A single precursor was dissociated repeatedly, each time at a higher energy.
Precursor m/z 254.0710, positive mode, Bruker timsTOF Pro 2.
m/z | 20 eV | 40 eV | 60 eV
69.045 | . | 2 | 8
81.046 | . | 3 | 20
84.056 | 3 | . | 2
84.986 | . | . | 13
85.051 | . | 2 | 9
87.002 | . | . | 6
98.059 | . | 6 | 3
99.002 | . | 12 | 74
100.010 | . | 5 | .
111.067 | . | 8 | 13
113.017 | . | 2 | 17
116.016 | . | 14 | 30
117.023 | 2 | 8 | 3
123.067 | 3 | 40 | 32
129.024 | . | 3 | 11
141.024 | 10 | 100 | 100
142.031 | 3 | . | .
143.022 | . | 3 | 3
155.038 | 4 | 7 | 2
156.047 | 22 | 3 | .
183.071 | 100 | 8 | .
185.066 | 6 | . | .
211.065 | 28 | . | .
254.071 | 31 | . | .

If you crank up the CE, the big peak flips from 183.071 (C7H11N4S+) to 141.024 (C4H5N4S+).
{"adduct": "[M+H-NH3]+", "fragments": "211.065 C8H11N4OS+, 183.071 C7H11N4S+, 141.024 C4H5N4S+, 129.024 C3H5N4S+, 123.067 C5H7N4+, 116.016 C4H6NOS+, 99.002 C3H3N2S+, 84.986 C2HN2S+", "formula": "C9H14N6O2S", "name": "(2-{[5-amino-4-(prop-2-en-1-yl)-4H-1,2,4-triazol-3-yl]sulfanyl}propanoyl)urea", "smiles": "C=CCn1c(N)nnc1SC(C)C(=O)NC(N)=O"}
